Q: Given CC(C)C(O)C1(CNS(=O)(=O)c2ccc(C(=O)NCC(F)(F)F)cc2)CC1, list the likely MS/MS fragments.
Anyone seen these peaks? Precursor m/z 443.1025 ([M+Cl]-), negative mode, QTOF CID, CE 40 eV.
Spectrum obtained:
strong (>30%): 407.1268 [C17H22F3N2O4S-]
medium (5-30%): 217.0596 218.0435 266.0122 [C9H7F3NO3S-] 282.1154 343.1640 367.1080 367.1132 [C17H20FN2O4S-] 387.1187 [C17H21F2N2O4S-] 387.1257
weak (<5%): 266.0076 303.1509
CCS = 190.0
